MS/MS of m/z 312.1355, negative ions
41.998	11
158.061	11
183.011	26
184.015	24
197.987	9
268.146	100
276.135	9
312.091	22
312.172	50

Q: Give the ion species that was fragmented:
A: [M-H]-
Q: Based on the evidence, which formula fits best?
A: C17H19N3O3
Q: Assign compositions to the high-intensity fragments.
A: 268.146 C16H18N3O-; 158.061 C10H8NO-; 41.998 CNO-
Q: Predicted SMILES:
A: Cc1n[nH]c(C)c1CC(=O)N1Cc2ccccc2C(C(=O)O)C1
Q: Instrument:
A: Orbitrap ID-X
Q: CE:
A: NCE 20/30/60 merged
